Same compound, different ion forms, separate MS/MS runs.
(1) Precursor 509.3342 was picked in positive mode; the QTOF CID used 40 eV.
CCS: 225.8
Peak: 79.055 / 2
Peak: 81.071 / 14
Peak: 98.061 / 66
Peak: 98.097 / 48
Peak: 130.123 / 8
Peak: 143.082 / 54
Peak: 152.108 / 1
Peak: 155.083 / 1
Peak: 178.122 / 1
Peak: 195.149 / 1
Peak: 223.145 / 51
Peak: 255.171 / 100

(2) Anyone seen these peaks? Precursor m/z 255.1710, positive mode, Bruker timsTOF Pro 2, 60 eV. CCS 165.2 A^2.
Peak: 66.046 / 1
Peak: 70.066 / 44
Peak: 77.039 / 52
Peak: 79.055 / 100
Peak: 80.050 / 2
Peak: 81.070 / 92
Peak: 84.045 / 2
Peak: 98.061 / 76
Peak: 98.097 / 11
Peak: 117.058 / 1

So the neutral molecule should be 254.1635 from 509.3342 as [2M+H]+; 254.1637 from 255.1710 as [M+H]+.
{"formula": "C13H22N2O3", "fragments": "from the [2M+H]+ precursor, 255.171 C13H23N2O3+, 223.145 C12H19N2O2+, 143.082 C6H11N2O2+, 98.097 C6H12N+, 98.061 C5H8NO+", "smiles": "COCC1(CNC(=O)C2CCCC(=O)N2)CCC1"}
